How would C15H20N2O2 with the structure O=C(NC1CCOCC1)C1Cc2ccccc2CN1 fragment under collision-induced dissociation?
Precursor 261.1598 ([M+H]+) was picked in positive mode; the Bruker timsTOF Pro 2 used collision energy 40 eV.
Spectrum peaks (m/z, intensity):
strong (>30%): 132.0819 [C9H10N+] 130.0661 [C9H8N+]
medium (5-30%): 117.0579 [C8H7N+] 115.0547 [C9H7+]
weak (<5%): 105.0698 [C8H9+]
CCS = 166.2
